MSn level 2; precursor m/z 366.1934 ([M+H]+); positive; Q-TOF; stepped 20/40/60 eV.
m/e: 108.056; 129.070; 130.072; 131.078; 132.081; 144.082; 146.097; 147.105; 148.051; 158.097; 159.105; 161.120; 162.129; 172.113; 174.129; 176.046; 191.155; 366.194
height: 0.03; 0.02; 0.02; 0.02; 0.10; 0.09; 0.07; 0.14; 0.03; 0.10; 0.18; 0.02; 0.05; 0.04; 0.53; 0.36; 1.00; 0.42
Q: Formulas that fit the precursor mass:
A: C17H24FN5O3 (-0.5 ppm), C20H23N5O2 (+2.6 ppm), C17H27ClF3N3 (+4.3 ppm), C25H23N3 (-8.4 ppm); 41 CHNOPSFCl formulas within 10 ppm
Q: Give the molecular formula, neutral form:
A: C20H23N5O2
Q: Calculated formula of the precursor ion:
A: C20H24N5O2+
Q: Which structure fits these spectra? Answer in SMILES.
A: CN(C)c1cccc(C2CCCN2C(=O)c2cnc3c(cnn3C)c2O)c1
